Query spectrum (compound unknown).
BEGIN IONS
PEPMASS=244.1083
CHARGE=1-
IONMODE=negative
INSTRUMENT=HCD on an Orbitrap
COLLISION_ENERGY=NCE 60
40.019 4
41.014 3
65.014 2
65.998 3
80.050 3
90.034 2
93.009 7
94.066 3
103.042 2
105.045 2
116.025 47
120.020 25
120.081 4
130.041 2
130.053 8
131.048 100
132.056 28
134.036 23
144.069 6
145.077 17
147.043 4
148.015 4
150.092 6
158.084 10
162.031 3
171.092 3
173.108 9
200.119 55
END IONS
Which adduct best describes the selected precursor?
[M-H]-
Empirical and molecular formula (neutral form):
C13H15N3O2
Putative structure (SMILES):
Cc1cc(C(=O)O)c2cnn(C3CCCC3)c2n1
